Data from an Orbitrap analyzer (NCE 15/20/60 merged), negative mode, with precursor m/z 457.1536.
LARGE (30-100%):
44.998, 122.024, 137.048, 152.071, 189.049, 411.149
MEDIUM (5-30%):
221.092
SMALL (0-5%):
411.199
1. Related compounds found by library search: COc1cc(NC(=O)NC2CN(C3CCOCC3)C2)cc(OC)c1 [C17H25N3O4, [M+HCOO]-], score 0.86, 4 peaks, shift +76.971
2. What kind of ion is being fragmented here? [M+HCOO]-
3. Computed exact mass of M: 412.1569
4. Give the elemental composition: C21H24N4O3S
5. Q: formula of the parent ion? C22H25N4O5S-
6. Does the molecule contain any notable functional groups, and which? methoxy, urea, benzene ring, thiophene, pyrazole
7. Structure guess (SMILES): COc1cccc(NC(=O)NCCn2nc(-c3ccsc3)cc2C2CC2)c1OC
